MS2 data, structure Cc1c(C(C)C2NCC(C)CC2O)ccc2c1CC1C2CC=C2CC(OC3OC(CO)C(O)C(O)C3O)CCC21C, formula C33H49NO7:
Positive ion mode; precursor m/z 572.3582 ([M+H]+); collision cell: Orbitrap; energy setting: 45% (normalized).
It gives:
质荷比	相对强度	归属
84.080	100	C5H10N+
457.258	93	C27H37O6+
114.091	42	C6H12NO+
572.358	23	C33H50NO7+
142.122	13	C8H16NO+
277.195	10	C21H25+
131.085	7	C10H11+
554.347	7	C33H48NO6+
124.112	7	C8H14N+
159.116	6	C12H15+
85.064	6	C5H9O+
133.101	5	C10H13+
171.117	5	C13H15+
145.101	5	C11H13+
157.101	4	C12H13+
85.028	4	C4H5O2+
